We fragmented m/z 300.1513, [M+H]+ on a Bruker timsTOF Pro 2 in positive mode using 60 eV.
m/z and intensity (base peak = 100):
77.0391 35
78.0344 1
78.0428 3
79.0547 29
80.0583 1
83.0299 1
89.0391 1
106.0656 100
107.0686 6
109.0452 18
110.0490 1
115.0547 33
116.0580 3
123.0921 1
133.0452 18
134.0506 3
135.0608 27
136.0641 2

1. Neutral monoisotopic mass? 299.1434
2. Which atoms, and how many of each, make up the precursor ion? C17H19FN3O+
3. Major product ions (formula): 135.0608 C9H8F+, 133.0452 C9H6F+, 115.0547 C9H7+, 109.0452 C7H6F+, 106.0656 C7H8N+, 77.0391 C6H5+
4. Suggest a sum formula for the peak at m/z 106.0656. C7H8N+
5. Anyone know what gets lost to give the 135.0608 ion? C8H11N3O
6. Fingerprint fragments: 109.0452 = fluorobenzyl; 77.0391 = phenyl
7. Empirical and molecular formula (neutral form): C17H18FN3O
8. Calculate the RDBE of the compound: 10
9. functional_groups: urea, benzene ring, pyridine, aryl fluoride
10. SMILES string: Cc1ccc(CNC(=O)NC2CCc3ccc(F)cc32)nc1
